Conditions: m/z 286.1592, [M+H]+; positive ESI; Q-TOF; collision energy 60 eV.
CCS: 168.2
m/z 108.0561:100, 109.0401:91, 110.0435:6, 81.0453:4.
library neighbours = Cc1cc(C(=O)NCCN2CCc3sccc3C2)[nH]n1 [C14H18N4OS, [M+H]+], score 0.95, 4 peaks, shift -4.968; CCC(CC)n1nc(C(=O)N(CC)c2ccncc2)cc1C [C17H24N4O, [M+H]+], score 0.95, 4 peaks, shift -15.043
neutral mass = 285.1511
candidate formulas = C13H20F5N (+1.2 ppm), C13H23N3O2S (+2.9 ppm), C12H25ClFNO3 (+4.3 ppm), C10H21F2N3O4 (+6.7 ppm), C8H21F2N7S (-9.8 ppm); 17 CHNOPSFCl formulas within 10 ppm
formula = C13H23N3O2S
precursor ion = C13H24N3O2S+
fragments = 109.0401 C5H5N2O+; 108.0561 C5H6N3+; 81.0453 C4H5N2+
smiles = Cc1cc(C(=O)NC(C)CS(C)=O)nn1C(C)(C)C
